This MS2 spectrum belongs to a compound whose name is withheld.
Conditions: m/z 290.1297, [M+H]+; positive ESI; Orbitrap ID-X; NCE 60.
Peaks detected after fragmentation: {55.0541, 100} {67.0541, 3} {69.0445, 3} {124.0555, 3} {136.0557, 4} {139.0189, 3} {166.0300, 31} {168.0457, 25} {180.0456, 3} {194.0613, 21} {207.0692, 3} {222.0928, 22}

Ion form [M+H]+; neutral M computed as 290.1297 - 1.0073 = 289.1224.
14 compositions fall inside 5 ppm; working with C15H16FN3O2 (-0.8 ppm; RDBE 9).
Diagnostic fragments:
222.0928 C12H13FNO2+, loss of C3H4N2
194.0613 C10H9FNO2+, loss of C5H8N2
168.0457 C8H7FNO2+, loss of C7H10N2
166.0300 C8H5FNO2+, loss of C7H12N2
139.0189 C7H4FO2+, loss of C8H13N3
136.0557 C8H7FN+, loss of C7H10N2O2
124.0555 C7H7FN+, loss of C8H10N2O2
69.0445 C3H5N2+, loss of C12H12FNO2
55.0541 C4H7+, loss of C11H10FN3O2
Portions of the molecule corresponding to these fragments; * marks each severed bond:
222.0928 *C1CCN(c2cc(F)cc(C(=O)O)c2)CC1
139.0189 *c1cc(F)cc(C(=O)O)c1
69.0445 *n1cccn1
The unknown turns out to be 3-(4-(1H-PYRAZOL-1-YL)PIPERIDIN-1-YL)-5-FLUOROBENZOIC ACID; its formula is C15H16FN3O2 and its SMILES is O=C(O)c1cc(F)cc(N2CCC(n3cccn3)CC2)c1.
